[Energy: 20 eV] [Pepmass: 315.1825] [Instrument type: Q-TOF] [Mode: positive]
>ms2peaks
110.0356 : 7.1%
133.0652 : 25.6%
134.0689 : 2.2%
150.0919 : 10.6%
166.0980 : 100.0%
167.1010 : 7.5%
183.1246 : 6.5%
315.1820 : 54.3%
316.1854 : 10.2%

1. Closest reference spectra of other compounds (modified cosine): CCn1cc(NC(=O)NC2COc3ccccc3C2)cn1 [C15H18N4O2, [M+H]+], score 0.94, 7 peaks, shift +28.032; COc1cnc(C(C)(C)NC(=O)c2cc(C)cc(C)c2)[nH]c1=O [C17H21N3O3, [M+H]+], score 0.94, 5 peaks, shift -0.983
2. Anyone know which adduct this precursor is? [M+H]+
3. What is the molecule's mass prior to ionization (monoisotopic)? 314.1743
4. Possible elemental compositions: C16H27ClN2O2 (-2.8 ppm), C17H22N4O2 (+3.0 ppm), C13H27FO7 (+3.6 ppm), C14H26ClF3N2 (+5.0 ppm); 28 CHNOPSFCl formulas within 10 ppm
5. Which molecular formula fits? C17H22N4O2
6. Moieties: alcohol; urea; benzene ring; pyrazole
7. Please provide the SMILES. CC(C)Cn1cc(NC(=O)NC2c3ccccc3CC2O)cn1
